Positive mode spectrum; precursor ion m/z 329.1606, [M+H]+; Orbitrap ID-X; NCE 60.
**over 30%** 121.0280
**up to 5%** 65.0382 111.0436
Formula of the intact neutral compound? C17H20N4O3
In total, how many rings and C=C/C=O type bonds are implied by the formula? 10
Structure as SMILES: CC(C)Oc1ccc(C(=O)NCCNC(=O)c2cnccn2)cc1
